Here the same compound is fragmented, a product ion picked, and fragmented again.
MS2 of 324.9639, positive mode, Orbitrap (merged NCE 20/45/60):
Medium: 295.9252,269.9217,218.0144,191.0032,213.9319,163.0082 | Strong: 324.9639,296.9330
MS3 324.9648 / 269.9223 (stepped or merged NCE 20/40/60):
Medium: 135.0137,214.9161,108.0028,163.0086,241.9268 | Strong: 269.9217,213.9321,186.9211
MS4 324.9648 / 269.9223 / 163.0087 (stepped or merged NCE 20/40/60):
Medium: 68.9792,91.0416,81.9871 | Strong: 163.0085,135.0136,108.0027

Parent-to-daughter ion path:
C12H10BrN2O2S+, minus C3H5N gives C9H5BrNO2S+
1. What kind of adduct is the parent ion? [M+H]+
2. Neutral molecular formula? C12H9BrN2O2S
3. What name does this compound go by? 7-bromo-8-ethoxy[1]benzothieno[2,3-d]pyrimidin-4(3H)-one
4. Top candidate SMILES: CCOc1c(Br)ccc2c1sc1nc[nH]c(=O)c12
